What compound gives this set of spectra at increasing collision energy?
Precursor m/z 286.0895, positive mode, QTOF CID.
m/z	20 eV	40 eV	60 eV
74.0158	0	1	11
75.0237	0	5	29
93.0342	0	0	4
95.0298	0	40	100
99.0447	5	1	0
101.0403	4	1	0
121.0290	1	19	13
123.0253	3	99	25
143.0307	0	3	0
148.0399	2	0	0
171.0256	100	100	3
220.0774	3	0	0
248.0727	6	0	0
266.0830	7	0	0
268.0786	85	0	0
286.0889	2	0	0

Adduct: [M+H]+
Formula: C13H13F2NO4
Smiles: O=C(NCC1(C(=O)O)CC1)c1ccccc1OC(F)F
